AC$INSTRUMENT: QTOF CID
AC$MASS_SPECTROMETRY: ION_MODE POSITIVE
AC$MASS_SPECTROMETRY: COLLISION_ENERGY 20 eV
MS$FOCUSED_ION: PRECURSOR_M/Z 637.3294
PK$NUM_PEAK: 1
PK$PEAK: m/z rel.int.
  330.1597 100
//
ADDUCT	[2M+Na]+
FORMULA	C16H22FN3O2
